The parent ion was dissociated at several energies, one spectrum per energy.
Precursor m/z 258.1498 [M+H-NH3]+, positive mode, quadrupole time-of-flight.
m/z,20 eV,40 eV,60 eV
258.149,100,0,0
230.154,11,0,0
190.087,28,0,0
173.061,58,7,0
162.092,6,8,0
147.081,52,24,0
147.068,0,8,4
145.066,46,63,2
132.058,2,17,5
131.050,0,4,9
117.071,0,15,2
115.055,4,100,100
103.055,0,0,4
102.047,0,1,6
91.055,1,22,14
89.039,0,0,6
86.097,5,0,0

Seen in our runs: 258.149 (C16H20NO2+) tops the low-energy scan, 115.055 (C9H7+) tops the high-energy scan.
FRAGMENTS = 230.154 C15H20NO+; 190.087 C11H12NO2+; 173.061 C11H9O2+; 147.081 C10H11O+; 145.066 C10H9O+; 132.058 C9H8O+; 117.071 C9H9+; 115.055 C9H7+
FORMULA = C16H22N2O2
SMILES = COc1cccc2c1CCC2(N)C(=O)NC1CC(C)C1
NAME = 1-amino-4-methoxy-N-(3-methylcyclobutyl)-2,3-dihydro-1H-indene-1-carboxamide
